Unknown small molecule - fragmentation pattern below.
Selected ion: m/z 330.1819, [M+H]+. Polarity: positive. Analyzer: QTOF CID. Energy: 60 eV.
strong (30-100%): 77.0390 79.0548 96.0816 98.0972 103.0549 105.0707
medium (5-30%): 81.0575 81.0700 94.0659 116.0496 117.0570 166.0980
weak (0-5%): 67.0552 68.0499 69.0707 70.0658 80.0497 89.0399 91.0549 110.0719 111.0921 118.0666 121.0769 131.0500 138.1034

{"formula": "C18H23N3O3", "smiles": "COCc1cccc(CC(=O)N2CCCCCC2c2ncon2)c1"}
